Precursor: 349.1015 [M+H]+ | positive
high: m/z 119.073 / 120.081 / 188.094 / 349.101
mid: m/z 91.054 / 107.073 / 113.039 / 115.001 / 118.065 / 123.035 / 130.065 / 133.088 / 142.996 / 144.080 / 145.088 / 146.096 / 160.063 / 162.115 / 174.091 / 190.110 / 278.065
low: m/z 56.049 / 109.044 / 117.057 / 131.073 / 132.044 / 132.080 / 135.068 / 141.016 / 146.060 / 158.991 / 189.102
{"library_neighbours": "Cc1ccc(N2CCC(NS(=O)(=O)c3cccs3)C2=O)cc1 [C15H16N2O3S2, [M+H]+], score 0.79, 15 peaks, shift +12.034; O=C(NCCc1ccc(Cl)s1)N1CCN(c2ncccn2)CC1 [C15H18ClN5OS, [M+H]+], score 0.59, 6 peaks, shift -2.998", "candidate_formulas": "C17H17FN2O3S (-0.5 ppm), C10H17N6O6P (-1.4 ppm), C25H13FO (-2.4 ppm), C20H16N2O2S (+2.8 ppm); 53 CHNOPSFCl formulas within 5 ppm", "formula": "C17H17FN2O3S", "fragments": "188.094 C11H12N2O+, 120.081 C8H10N+, 119.073 C8H9N+", "groups": "lactam, sulfonamide, benzene ring, aryl fluoride", "name": "3-FLUORO-N-[1-(4-METHYLPHENYL)-2-OXOPYRROLIDIN-3-YL]BENZENE-1-SULFONAMIDE", "smiles": "Cc1ccc(N2CCC(NS(=O)(=O)c3cccc(F)c3)C2=O)cc1", "instrument": "Orbitrap ID-X", "collision_energy": "merged NCE 20/30/60"}
